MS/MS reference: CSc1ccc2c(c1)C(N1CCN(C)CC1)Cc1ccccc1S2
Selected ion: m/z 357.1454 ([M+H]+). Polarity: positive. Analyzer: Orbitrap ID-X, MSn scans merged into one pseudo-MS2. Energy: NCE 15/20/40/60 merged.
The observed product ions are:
58.0649 = 0.04 "C3H8N+"
101.1070 = 0.09 "C5H13N2+"
163.0541 = 0.08
164.0620 = 0.06
165.0698 = 0.43
178.0778 = 0.22
197.0419 = 0.16 "C13H9S+"
198.0497 = 0.38 "C13H10S+"
208.0342 = 0.21 "C14H8S+"
209.0421 = 0.30 "C14H9S+"
210.0499 = 0.81 "C14H10S+"
224.0657 = 0.09 "C15H12S+"
241.0141 = 0.04 "C14H9S2+"
242.0218 = 0.27 "C14H10S2+"
257.0454 = 1.00 "C15H13S2+"
357.1455 = 0.06 "C20H25N2S2+"
